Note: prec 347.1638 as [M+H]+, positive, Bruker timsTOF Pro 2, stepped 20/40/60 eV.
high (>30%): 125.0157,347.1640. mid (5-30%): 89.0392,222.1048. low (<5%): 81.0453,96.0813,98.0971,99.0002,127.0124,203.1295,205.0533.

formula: C18H23ClN4O
smiles: O=C(Cn1cccn1)NCC1CCN(Cc2ccccc2Cl)CC1
name: N-({1-[(2-chlorophenyl)methyl]piperidin-4-yl}methyl)-2-(1H-pyrazol-1-yl)acetamide
